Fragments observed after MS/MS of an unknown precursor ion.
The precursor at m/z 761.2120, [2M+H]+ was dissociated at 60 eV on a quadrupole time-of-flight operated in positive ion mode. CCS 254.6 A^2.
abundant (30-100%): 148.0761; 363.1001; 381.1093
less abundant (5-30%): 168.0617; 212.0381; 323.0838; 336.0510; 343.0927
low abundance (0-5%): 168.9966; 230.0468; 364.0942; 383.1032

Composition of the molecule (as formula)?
C15H19F3N2O4S
Structural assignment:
CN(C)C(=O)c1cccc(S(=O)(=O)N2CCC(O)(C(F)(F)F)CC2)c1
